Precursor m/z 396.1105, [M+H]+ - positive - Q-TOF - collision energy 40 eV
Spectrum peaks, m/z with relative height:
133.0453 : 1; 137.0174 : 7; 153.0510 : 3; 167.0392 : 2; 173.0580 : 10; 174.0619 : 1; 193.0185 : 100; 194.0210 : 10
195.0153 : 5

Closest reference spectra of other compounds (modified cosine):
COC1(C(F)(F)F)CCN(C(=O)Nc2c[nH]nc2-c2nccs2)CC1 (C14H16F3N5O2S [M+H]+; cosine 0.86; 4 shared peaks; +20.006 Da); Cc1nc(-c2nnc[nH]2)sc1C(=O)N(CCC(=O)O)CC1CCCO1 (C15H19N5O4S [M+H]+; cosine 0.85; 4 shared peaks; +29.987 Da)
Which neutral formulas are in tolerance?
C17H16F3N5OS (+1.2 ppm), C19H23ClNO4P (-5.3 ppm), C11H23F2N3O6S2 (+9.1 ppm), C11H21F3N3O7P (-9.4 ppm); 160 CHNOPSFCl formulas within 10 ppm
Which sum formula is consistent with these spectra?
C17H16F3N5OS
Interpret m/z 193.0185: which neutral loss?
C10H12F3N
Groups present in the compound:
urea, benzene ring, pyrazole, thiazole, trifluoromethyl
Give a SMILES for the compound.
O=C(Nc1c[nH]nc1-c1nccs1)N(C)C(C)c1cccc(C(F)(F)F)c1
